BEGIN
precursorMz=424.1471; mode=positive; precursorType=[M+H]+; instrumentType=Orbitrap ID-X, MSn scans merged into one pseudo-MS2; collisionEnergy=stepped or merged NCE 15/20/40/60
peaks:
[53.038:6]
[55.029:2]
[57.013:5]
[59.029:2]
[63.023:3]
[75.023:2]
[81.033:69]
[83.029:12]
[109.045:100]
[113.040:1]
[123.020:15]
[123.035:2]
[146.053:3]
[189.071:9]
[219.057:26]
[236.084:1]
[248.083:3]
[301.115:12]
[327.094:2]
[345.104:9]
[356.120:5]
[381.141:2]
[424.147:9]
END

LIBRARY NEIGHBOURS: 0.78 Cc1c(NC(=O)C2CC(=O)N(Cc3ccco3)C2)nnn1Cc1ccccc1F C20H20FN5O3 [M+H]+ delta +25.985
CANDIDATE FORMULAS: C23H19F2N3O3 (+0.9 ppm), C12H22ClN9O6 (+3.9 ppm), C16H30N3O4PS2 (-4.0 ppm); 94 CHNOPSFCl formulas within 5 ppm
FORMULA: C23H19F2N3O3
SMILES: O=C(NCc1ccco1)c1cn(Cc2ccc(F)cc2)nc1OCc1ccc(F)cc1
